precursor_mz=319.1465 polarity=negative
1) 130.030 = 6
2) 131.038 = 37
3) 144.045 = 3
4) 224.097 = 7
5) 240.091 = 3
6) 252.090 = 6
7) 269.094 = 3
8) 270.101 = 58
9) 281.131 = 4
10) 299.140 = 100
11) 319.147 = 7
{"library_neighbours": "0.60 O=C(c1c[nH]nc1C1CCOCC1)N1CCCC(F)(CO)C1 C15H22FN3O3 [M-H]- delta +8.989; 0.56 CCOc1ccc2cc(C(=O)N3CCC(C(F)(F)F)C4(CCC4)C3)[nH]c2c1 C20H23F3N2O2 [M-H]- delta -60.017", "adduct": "[M-H]-", "candidate_formulas": "C9H23ClF2N6O2 (-0.4 ppm), C17H21FN2O3 (+0.5 ppm), C10H21FN8OS (-1.7 ppm), C14H25ClF4O (+2.4 ppm), C16H26ClFO3 (-5.2 ppm); 33 CHNOPSFCl formulas within 10 ppm", "formula": "C17H21FN2O3", "fragments": "299.140 C17H19N2O3-; 281.131 C14H18FN2O3-; 270.101 C15H14N2O3-; 252.090 C15H12N2O2-; 240.091 C14H12N2O2-; 224.097 C11H13FN2O2-; 131.038 C8H5NO-; 130.030 C8H4NO-", "groups": "amide, alcohol, benzene ring, indole, piperidine", "smiles": "CCOc1ccc2cc(C(=O)N3CCCC(F)(CO)C3)[nH]c2c1", "instrument": "Bruker timsTOF Pro 2", "collision_energy": "stepped 20/40/60 eV", "ccs": "178.3"}
